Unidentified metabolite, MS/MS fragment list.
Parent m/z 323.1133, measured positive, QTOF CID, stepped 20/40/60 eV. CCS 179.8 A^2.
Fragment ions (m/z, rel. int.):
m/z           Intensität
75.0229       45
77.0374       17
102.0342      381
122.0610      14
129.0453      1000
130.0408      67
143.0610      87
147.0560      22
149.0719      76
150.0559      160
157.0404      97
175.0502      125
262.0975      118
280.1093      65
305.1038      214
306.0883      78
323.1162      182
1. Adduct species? [M+H]+
2. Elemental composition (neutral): C17H14N4O3
3. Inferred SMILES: COc1cc(C(N)=O)ccc1NC(=O)c1cnc2ccccc2n1
4. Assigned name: N-(4-carbamoyl-2-methoxyphenyl)quinoxaline-2-carboxamide
